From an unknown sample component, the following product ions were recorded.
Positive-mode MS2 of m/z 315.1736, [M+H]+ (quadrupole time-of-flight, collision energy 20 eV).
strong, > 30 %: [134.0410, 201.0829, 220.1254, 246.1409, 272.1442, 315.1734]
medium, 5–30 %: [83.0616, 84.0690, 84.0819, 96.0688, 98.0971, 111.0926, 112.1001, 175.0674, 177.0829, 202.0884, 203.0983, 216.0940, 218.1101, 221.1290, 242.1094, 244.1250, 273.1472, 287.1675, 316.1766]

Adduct [M+H]+ -> M = 315.1736 - 1.0073 = 314.1663 Da
Entry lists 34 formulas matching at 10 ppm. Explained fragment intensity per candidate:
C15H26N2O3S -0.3 ppm, 78%
C13H20F2N6O -1.1 ppm, 58%
C16H19FN6 +2.5 ppm, 84%
C9H27N6O2PS +3.0 ppm, 76%
C8H23FN8O2S +4.6 ppm, 72%
On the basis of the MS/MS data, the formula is C16H19FN6 (+2.5 ppm; 10 rings and double bonds).
Given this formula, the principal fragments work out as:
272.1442 C15H17FN4+, loss of CH3N2
246.1409 C14H17FN3+, loss of C2H3N3
220.1254 C12H15FN3+, loss of C4H5N3
216.0940 C12H11FN3+, loss of C4H9N3
203.0983 C12H12FN2+, loss of C4H8N4
201.0829 C12H10FN2+, loss of C4H10N4
177.0829 C10H10FN2+, loss of C6H10N4
134.0410 C8H5FN+, loss of C8H15N5
84.0819 C5H10N+, loss of C11H10FN5
Structure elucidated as CN(C)C1CN(Cc2ccc(C#N)cc2F)CC1n1ccnn1; its formula is C16H19FN6.
